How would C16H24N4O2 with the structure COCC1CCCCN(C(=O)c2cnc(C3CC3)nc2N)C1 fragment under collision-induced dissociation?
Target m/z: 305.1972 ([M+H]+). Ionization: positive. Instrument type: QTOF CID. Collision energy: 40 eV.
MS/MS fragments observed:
MZ           Rel. Int. %  assignment
95.0245      46
110.0971     9            C7H12N+
112.1126     26           C7H14N+
134.0721     33           C7H8N3+
144.1389     22           C8H18NO+
162.0669     100          C8H8N3O+
164.0823     66           C8H10N3O+
305.1983     29           C16H25N4O2+
Collision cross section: 172.7
